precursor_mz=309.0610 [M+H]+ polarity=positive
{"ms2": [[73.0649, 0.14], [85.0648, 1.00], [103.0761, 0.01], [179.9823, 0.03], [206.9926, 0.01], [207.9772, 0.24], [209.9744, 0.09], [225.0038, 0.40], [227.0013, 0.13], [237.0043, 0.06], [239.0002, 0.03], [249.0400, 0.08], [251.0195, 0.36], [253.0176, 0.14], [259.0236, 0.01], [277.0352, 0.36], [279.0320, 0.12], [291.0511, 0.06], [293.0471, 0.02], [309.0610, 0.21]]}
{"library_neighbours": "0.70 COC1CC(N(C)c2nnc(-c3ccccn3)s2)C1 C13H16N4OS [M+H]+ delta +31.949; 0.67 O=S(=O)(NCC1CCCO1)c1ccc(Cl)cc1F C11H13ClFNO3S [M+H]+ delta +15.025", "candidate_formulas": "C9H9N8O3P (+0.7 ppm), C12H12ClF3N2O2 (-0.7 ppm), C13H7F3N4O2 (+5.2 ppm), C9H14FN4O3PS (+9.4 ppm); 72 CHNOPSFCl formulas within 10 ppm", "formula": "C12H12ClF3N2O2", "fragments": "277.0352 C11H9ClF3N2O+; 251.0195 C9H7ClF3N2O+; 249.0400 C10H9ClF3N2+; 237.0043 C8H5ClF3N2O+; 225.0038 C7H5ClF3N2O+; 207.9772 C7H2ClF3NO+; 85.0648 C5H9O+; 73.0649 C4H9O+", "smiles": "COC1(C)CC1NC(=O)c1ncc(C(F)(F)F)cc1Cl", "instrument": "Bruker timsTOF Pro 2", "collision_energy": "20 eV", "ccs": "160.2"}
